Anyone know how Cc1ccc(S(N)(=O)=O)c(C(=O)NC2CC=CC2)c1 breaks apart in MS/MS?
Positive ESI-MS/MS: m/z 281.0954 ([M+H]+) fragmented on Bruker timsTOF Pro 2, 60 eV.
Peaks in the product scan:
89.039 (100, C7H5+), 77.040 (29, C6H5+), 91.055 (22, C7H7+), 117.034 (21, C8H5O+), 106.065 (20, C7H8N+), 79.055 (11), 134.991 (9, C7H3OS+), 123.999 (6, C6H4OS+), 67.055 (6, C5H7+), 151.993 (4, C7H4O2S+), 105.035 (3, C7H5O+), 96.004 (3)
